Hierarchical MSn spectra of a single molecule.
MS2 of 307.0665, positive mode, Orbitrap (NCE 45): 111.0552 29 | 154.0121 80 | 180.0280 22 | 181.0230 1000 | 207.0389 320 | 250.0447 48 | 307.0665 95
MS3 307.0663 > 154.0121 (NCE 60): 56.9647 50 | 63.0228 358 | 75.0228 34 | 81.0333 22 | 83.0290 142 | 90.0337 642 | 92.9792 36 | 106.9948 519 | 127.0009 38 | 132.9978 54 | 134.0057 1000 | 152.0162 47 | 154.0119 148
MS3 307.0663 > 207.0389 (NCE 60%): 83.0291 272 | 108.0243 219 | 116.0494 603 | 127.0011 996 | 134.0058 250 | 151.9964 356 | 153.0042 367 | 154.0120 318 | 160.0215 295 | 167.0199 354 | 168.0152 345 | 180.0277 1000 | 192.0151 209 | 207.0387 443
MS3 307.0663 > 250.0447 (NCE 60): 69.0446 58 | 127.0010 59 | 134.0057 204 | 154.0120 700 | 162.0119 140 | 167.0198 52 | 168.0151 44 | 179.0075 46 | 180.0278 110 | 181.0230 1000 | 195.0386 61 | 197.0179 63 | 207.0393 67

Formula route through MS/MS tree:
C13H12FN4O2S+ -(C6H7N3O2)-> C7H5FNS+
C13H12FN4O2S+ -(C3H4N2O2)-> C10H8FN2S+
C13H12FN4O2S+ -(C2H3NO)-> C11H9FN3OS+
- The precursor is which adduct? [M+H]+
- Proposed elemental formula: C13H11FN4O2S
- Compound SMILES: C1(=O)NCC(=O)N1C1CN(c2nc3c(F)cccc3s2)C1
- Common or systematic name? 3-[1-(4-Fluoro-1,3-benzothiazol-2-yl)azetidin-3-yl]imidazolidine-2,4-dione
